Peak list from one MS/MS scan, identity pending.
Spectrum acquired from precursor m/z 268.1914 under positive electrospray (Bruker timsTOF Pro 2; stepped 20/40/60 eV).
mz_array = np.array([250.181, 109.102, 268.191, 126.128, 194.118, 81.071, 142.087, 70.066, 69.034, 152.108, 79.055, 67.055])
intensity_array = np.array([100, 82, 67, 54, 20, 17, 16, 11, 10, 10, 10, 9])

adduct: [M+H]+
neutral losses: H2O (water) to 250.181
formula: C15H25NO3
smiles: C=CC1OCCC1C(=O)NC1CC(C)(C)OC1(C)C
